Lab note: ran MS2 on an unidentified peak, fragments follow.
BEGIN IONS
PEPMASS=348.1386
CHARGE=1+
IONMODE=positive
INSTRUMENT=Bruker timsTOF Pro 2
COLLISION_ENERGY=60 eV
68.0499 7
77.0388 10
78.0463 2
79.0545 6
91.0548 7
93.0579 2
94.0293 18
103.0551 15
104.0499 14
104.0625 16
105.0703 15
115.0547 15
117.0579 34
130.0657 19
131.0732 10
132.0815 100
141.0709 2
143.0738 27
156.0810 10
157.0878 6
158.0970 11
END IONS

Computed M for [M+H]+: 348.1386 - 1.0073 = 347.1313
72 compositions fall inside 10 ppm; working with C17H21N3O3S (+2.8 ppm; RDBE 9).
Candidate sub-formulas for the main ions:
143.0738 C10H9N+, loss of C7H13N2O3S
132.0815 C9H10N+, loss of C8H12N2O3S
130.0657 C9H8N+, loss of C8H14N2O3S
117.0579 C8H7N+, loss of C9H15N2O3S
94.0293 C5H4NO+, loss of C12H18N2O2S
We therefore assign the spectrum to CC(c1cccc(N2CCCS2(=O)=O)c1)N(C)C(=O)c1ccc[nH]1, a compound of formula C17H21N3O3S.
